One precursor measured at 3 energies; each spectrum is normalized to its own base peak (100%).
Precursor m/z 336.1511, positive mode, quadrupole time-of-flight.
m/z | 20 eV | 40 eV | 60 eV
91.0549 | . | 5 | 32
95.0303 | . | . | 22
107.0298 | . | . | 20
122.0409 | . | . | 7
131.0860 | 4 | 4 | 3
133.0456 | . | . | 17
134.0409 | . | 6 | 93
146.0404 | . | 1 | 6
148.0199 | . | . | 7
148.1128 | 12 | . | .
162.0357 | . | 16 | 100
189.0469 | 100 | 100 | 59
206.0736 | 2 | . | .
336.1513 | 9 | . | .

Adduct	[M+H]+
Fragments	189.0469 C10H6FN2O+; 95.0303 C6H4F+
Formula	C20H18FN3O
Smiles	c1ccccc1CC1CC1NC(=O)c1c[nH]nc1-c1ccc(F)cc1
Name	N-(2-benzylcyclopropyl)-3-(4-fluorophenyl)-1H-pyrazole-4-carboxamide
